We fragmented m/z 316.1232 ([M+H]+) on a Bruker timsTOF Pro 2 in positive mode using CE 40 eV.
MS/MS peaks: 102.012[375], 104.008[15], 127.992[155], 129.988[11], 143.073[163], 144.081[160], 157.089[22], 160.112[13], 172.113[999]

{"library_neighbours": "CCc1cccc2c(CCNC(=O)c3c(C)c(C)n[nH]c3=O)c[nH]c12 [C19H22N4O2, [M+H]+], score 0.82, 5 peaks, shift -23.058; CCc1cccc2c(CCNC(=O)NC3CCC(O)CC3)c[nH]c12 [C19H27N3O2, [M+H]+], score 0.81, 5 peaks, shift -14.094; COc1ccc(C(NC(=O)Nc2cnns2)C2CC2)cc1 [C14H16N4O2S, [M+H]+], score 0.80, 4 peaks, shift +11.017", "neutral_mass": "315.1154", "formula": "C15H17N5OS", "rdbe": "10", "groups": "urea; benzene ring; indole", "smiles": "CCc1cccc2c(CCNC(=O)Nc3nncs3)c[nH]c12"}
